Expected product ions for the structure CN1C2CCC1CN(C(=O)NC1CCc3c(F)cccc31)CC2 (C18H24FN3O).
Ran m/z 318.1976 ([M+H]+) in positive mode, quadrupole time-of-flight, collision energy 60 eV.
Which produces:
79.0542 15 C6H7+
81.0699 17 C6H9+
96.0810 20 C6H10N+
98.0964 17 C6H12N+
99.0555 13 C4H7N2O+
109.0452 33 C7H6F+
111.0557 15 C5H7N2O+
113.1077 13 C6H13N2+
115.0547 73 C9H7+
133.0454 37 C9H6F+
135.0610 100 C9H8F+
167.1187 15 C9H15N2O+
